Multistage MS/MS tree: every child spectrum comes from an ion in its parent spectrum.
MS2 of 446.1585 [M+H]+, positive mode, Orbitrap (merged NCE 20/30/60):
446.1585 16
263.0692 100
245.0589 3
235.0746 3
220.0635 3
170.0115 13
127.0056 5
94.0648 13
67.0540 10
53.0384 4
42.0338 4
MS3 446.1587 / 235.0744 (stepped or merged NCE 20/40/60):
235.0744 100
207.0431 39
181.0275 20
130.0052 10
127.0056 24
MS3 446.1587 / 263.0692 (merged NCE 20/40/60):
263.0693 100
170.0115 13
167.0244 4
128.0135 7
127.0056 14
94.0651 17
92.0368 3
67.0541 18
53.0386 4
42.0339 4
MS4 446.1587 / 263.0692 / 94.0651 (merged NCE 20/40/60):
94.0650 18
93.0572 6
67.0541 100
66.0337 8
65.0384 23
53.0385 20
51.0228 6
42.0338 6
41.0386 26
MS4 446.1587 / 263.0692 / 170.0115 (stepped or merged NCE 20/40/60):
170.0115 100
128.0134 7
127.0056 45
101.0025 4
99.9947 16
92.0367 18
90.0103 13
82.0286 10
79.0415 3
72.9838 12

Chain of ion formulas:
C21H25ClN5O4+, minus C10H13NO4 gives C11H12ClN4+
C21H25ClN5O4+, minus C9H13NO3 gives C12H12ClN4O+, minus C6H4ClN3O gives C6H8N+
1. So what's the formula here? C21H24ClN5O4
2. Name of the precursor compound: 1-{6-CHLORO-[1,2,4]TRIAZOLO[4,3-A]PYRIDIN-3-YL}-N-(3,4,5-TRIMETHOXYPHENYL)PIPERIDINE-3-CARBOXAMIDE
3. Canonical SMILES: N(C(=O)C1CCCN(c2nnc3ccc(Cl)cn23)C1)c1cc(OC)c(OC)c(OC)c1
